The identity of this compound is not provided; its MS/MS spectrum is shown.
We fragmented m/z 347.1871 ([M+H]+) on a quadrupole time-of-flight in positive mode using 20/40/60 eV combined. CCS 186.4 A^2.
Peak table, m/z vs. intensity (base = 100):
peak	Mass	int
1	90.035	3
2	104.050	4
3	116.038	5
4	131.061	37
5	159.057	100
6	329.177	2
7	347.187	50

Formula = C21H22N4O
Groups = amide, aniline nitrogen, benzene ring, piperidine, pyrrolidine, imidazole
Smiles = Cn1cnc2cc(C(=O)Nc3ccccc3N3CC4CCC3C4)ccc21
Name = N-(2-{2-azabicyclo[2.2.1]heptan-2-yl}phenyl)-1-methyl-1H-1,3-benzodiazole-5-carboxamide
